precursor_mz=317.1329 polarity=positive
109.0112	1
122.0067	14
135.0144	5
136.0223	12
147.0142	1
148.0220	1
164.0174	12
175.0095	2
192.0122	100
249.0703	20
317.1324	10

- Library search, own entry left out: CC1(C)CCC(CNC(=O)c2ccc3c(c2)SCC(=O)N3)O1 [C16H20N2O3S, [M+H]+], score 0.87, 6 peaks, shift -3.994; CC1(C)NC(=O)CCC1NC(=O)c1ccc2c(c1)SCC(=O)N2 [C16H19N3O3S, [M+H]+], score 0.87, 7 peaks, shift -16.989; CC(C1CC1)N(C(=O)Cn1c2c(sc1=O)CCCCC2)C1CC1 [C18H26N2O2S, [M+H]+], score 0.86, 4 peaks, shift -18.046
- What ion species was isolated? [M+H]+
- Which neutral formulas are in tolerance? C12H23F3N2S2 (+0.5 ppm), C17H20N2O2S (+3.4 ppm), C16H22ClFO3 (+4.7 ppm); 52 CHNOPSFCl formulas within 10 ppm
- Molecular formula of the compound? C17H20N2O2S
- Fragmentation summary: 249.0703 C12H13N2O2S+; 192.0122 C9H6NO2S+; 164.0174 C8H6NOS+; 136.0223 C7H6NS+; 135.0144 C7H5NS+; 122.0067 C6H4NS+
- Structure, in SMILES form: CC(C1CC1)N(C(=O)c1ccc2c(c1)SCC(=O)N2)C1CC1
- Instrument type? Bruker timsTOF Pro 2
- Which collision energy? stepped 20/40/60 eV
- Collision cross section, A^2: 177.2
